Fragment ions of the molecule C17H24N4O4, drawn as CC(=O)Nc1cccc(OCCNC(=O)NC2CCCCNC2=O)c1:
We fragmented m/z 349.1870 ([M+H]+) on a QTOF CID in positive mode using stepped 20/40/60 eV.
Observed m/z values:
| m/z | rel. int. | ion |
|---|---|---|
| 84.0812 | 61 | C5H10N+ |
| 110.0604 | 4 | C6H8NO+ |
| 111.0920 | 2 | C6H11N2+ |
| 129.1029 | 100 | C6H13N2O+ |
| 152.0718 | 3 | C8H10NO2+ |
| 155.0823 | 6 | C7H11N2O2+ |
| 195.1137 | 10 | C10H15N2O2+ |
Collision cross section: 178.8
